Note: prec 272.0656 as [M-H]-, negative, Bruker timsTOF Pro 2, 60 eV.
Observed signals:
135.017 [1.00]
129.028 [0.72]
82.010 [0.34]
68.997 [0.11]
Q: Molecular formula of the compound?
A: C11H10F3N3O2
Q: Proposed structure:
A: c1(CNC(=O)Cn2ccc(C(F)(F)F)n2)ccco1
